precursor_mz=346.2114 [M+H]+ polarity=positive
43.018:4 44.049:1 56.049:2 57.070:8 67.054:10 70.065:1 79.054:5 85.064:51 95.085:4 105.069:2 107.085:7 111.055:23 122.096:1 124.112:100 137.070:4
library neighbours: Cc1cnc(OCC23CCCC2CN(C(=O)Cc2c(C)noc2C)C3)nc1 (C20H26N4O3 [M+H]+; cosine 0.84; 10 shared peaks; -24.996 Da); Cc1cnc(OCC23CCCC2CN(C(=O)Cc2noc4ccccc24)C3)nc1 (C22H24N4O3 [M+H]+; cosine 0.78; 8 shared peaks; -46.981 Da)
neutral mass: 345.2052
candidate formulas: C14H27F4N3O2 (+0.5 ppm), C15H31F3NO2P (-0.9 ppm), C17H29F2N3S (-2.6 ppm), C19H27N3O3 (-3.2 ppm), C10H29FN7O3P (-3.6 ppm); 14 CHNOPSFCl formulas within 5 ppm
formula: C19H27N3O3
precursor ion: C19H28N3O3+
diagnostic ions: 57.070 = butyl cation
name: 5-methyl-2-{[2-(oxane-2-carbonyl)-octahydrocyclopenta[c]pyrrol-3a-yl]methoxy}pyrimidine
smiles: C1CCC2(COc3ncc(C)cn3)CN(C(=O)C3CCCCO3)CC12
instrument: Orbitrap ID-X
collision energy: NCE 60%
